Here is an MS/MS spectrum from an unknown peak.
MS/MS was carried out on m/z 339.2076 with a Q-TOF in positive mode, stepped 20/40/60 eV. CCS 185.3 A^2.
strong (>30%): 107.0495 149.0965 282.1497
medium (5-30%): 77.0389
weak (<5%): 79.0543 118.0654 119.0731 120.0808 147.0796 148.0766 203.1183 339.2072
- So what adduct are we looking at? [M+H]+
- So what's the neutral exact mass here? 338.1994
- What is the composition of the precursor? C21H27N2O2+
- Determine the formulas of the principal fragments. 282.1497 C18H20NO2+, 203.1183 C12H15N2O+, 149.0965 C10H13O+, 107.0495 C7H7O+, 77.0389 C6H5+
- Annotate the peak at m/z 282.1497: C18H20NO2+
- Going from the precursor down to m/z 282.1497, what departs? C3H7N
- Are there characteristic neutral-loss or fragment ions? 107.0495 = hydroxybenzyl; 77.0389 = phenyl
- Top-ranked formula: C21H26N2O2
- Degrees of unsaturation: 10
- Detected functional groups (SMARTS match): amide, aniline nitrogen, benzene ring
- Which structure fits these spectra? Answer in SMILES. CCCOc1ccc(CNc2cc(C(=O)NC3CC3)ccc2C)cc1
